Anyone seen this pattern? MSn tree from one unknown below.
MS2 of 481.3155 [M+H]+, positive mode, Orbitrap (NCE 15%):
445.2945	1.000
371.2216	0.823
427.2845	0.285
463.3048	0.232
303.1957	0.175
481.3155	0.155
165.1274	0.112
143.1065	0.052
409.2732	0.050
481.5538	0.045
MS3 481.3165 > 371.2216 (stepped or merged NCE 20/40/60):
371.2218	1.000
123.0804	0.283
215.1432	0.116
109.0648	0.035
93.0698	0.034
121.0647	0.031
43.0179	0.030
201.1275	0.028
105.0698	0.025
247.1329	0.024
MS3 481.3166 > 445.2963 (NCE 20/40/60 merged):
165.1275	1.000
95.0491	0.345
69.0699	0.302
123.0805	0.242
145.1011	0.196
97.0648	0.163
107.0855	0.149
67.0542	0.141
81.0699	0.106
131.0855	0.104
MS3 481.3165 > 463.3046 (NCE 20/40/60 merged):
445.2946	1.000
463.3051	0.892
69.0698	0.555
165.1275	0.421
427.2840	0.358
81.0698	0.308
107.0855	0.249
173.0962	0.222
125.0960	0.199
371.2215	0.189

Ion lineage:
C27H45O7+ -(C4H14O3)-> C23H31O4+
C27H45O7+ -(H4O2)-> C27H41O5+
C27H45O7+ -(H2O)-> C27H43O6+
FORMULA	C27H44O7
CLASS	Lipids and lipid-like molecules > Steroids and steroid derivatives > Bile acids, alcohols and derivatives
SMILES	C1=C2C(CCC3(C)C(C(C)(O)C(O)CCC(C)(C)O)CCC23O)C2(C)CC(O)C(O)CC2C1=O
NAME	20-HYDROXYECDYSONE
REPORTED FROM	Rhaponticum carthamoides, Ajuga reptans, Rhaponticum integrifolium and 96 more
